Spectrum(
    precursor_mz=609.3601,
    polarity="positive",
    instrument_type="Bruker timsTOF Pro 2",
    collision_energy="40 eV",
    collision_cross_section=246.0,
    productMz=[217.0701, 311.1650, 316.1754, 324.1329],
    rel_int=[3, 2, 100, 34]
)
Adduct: [2M+Na]+
Formula: C14H23N5O2
Fragments: 316.1754 C14H23N5NaO2+, 217.0701 C8H10N4NaO2+
Groups: amide, urea, pyrazole
Smiles: Cn1ccc(NC(=O)CCNC(=O)NC2CCCCC2)n1
